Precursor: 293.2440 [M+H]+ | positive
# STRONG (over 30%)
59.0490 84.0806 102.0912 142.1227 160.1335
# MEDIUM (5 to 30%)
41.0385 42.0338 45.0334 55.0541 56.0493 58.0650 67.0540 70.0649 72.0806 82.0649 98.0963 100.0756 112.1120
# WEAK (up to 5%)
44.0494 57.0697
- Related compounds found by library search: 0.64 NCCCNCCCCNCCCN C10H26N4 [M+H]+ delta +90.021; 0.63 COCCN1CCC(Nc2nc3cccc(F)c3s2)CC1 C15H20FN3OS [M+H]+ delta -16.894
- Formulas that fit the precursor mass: C14H32N2O4 (+1.8 ppm), C15H28N6 (-2.8 ppm), C17H31F3 (-3.6 ppm)
- Determine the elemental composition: C14H32N2O4
- Formula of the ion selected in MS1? C14H33N2O4+
- Which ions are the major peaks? 160.1335 C8H18NO2+; 84.0806 C5H10N+; 59.0490 C3H7O+
- Identify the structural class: Organic nitrogen compounds > Organonitrogen compounds > Amines
- Contained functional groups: alcohol; tertiary amine
- Any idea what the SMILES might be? CC(O)CN(CCN(CC(C)O)CC(C)O)CC(C)O
- Instrument: Orbitrap ID-X
- CE: NCE 60
